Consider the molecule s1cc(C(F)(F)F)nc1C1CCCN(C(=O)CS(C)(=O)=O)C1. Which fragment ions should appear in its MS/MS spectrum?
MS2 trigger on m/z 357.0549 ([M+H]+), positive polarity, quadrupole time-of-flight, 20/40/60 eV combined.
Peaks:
       mz  Relative Annotation
-----------------------------
   78.985        25   CH3O2S+
  165.995       125
  180.010        58
  188.035        53
  204.010        36
  206.026        62
  208.041       410
  219.033        24
  220.041       174
  235.052        92
  237.068       176
  255.061        95
  337.050        78 C12H15F2N2O3S2+
  357.056      1000 C12H16F3N2O3S2+
